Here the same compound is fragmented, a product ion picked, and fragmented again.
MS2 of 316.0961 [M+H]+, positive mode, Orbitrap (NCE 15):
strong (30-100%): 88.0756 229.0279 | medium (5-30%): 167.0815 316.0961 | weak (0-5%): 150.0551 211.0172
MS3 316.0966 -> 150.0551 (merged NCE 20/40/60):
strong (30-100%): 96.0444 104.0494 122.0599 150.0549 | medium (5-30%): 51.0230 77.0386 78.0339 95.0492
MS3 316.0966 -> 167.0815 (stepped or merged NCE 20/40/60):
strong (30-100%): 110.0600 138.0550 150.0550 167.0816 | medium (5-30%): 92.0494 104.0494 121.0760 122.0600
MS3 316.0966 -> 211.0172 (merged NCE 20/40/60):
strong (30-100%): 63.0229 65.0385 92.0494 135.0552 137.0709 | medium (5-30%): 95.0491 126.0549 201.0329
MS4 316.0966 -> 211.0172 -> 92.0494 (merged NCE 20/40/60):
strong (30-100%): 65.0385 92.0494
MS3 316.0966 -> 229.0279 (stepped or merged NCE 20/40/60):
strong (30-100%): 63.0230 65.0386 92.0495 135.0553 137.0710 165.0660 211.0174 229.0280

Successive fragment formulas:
C12H18N3O5S+ -(C4H10N2O3S)-> C8H8NO2+
C12H18N3O5S+ -(C4H7NO3S)-> C8H11N2O2+
C12H18N3O5S+ -(C4H11NO2)-> C8H7N2O3S+ -(C2HNO3S)-> C6H6N+
C12H18N3O5S+ -(C4H9NO)-> C8H9N2O4S+
{"formula": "C12H17N3O5S", "smiles": "C(=O)(O)c1cccc(CCNS(=O)(=O)N2CCOCC2)n1"}
